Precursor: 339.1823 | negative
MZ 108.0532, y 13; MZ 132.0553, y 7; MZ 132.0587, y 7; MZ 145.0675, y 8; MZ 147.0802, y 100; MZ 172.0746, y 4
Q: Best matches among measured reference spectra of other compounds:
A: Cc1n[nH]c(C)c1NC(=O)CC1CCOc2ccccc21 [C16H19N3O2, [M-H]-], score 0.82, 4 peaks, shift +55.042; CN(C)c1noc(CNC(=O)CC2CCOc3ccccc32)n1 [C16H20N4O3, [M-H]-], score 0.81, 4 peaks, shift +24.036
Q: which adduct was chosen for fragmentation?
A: [M-H]-
Q: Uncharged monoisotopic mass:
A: 340.1899
Q: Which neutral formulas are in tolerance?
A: C19H24N4O2 (-1.0 ppm), C9H25FN10OS (-6.4 ppm), C13H26F2N4O4 (-7.7 ppm); 35 CHNOPSFCl formulas within 10 ppm
Q: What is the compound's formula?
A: C19H24N4O2
Q: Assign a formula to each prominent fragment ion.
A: 147.0802 C10H11O-, 145.0675 C10H9O-, 132.0587 C7H6N3-, 132.0553 C7H6N3-
Q: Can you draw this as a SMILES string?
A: Cn1c(CNC(=O)CC2CCOc3ccccc32)nnc1C1CCC1
Q: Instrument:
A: Bruker timsTOF Pro 2
Q: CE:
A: 60 eV
Q: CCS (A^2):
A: 192.1
